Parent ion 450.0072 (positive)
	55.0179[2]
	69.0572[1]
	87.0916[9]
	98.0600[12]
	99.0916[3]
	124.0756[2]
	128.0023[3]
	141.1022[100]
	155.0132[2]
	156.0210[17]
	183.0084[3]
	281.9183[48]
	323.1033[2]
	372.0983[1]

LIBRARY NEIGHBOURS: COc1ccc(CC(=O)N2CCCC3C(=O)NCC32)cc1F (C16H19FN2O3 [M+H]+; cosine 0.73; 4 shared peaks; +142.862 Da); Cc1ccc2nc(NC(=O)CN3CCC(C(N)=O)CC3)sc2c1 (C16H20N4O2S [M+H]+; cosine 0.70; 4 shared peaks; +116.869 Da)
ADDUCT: [M+H]+
NEUTRAL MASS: 449.0003
FORMULA: C15H17ClIN3O3
PRECURSOR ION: C15H18ClIN3O3+
FRAGMENTS: 281.9183 C7H6ClINO+, 156.0210 C7H7ClNO+, 141.1022 C7H13N2O+, 128.0023 C6H5ClO+, 98.0600 C5H8NO+, 87.0916 C4H11N2+
RDBE: 8
GROUPS: amide, phenol, aniline nitrogen, benzene ring, piperazine, aryl chloride
NAME: K-Ras(G12C) inhibitor 12
SMILES: C=CC(=O)N1CCN(C(=O)CNc2cc(I)c(Cl)cc2O)CC1
INSTRUMENT: Orbitrap ID-X
COLLISION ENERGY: NCE 30
